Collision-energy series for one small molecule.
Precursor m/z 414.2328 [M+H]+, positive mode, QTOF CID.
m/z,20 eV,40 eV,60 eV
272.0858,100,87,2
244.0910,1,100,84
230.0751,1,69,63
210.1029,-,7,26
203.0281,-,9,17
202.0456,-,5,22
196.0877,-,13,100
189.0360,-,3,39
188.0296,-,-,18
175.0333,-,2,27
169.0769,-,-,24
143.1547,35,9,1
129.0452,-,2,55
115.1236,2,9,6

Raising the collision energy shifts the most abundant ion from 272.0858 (C14H14N3OS+) to 196.0877 (C12H10N3+).
Annotated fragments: 272.0858 C14H14N3OS+; 244.0910 C13H14N3S+; 230.0751 C12H12N3S+; 203.0281 C10H7N2OS+; 202.0456 C10H8N3S+; 196.0877 C12H10N3+; 188.0296 C9H6N3S+; 175.0333 C9H7N2S+
Chemical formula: C22H31N5OS
Best-matching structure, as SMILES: CCN(CC)C1CCN(C(=O)CSc2nc3ccccc3nc2N2CCCC2)C1
So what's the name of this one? 1-[3-(diethylamino)pyrrolidin-1-yl]-2-{[3-(pyrrolidin-1-yl)quinoxalin-2-yl]sulfanyl}ethan-1-one
